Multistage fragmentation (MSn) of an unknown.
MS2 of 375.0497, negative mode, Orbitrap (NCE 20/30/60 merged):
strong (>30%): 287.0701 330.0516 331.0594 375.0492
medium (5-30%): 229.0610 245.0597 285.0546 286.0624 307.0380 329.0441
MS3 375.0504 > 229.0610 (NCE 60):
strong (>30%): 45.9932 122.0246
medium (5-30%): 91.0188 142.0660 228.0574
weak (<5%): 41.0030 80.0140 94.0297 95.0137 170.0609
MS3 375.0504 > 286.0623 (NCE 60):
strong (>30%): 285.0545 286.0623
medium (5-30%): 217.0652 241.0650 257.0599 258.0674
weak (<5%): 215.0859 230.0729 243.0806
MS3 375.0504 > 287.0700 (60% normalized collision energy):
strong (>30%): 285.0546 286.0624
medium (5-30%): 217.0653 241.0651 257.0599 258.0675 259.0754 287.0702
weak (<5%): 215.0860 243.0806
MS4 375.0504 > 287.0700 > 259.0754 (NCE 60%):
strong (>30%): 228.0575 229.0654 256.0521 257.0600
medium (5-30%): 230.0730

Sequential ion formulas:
C21H11O7- -(C2HO4)-> C19H10O3-
C21H11O7- -(C2O4)-> C19H11O3- -(CO)-> C18H11O2-
adduct	[M-H]-
formula	C21H12O7
class	Benzopyrans / 1-benzopyrans
name	5-Carboxyfluorescein
smiles	O=C(O)c1ccc2c(c1)C(=O)OC21c2ccc(O)cc2Oc2cc(O)ccc21
